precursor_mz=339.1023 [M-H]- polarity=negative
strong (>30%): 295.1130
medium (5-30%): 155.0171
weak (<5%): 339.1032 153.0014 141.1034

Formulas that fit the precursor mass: C15H26ClFOS2 (-0.5 ppm), C15H20N2O5S (+0.8 ppm), C11H19F2N4O4P (-4.8 ppm), C16H21FN2OS2 (+4.8 ppm), C10H18F2N6O3S (-9.8 ppm); 85 CHNOPSFCl formulas within 10 ppm. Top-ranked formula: C15H20N2O5S. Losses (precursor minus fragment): CO2 (carbon dioxide) to 295.1130. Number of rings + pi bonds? 7. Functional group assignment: carboxylic acid, amide, sulfonamide, benzene ring, piperidine. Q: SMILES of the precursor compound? c1ccccc1CS(=O)(=O)N1CCC(NC(=O)CC(=O)O)CC1. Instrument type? Bruker timsTOF Pro 2. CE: 20 eV. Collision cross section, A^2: 173.7.
